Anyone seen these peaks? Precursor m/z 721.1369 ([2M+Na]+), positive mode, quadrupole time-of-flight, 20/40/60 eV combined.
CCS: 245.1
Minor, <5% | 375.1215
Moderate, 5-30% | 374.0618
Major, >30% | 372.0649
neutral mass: 349.0742
formula: C15H13ClFN5O2
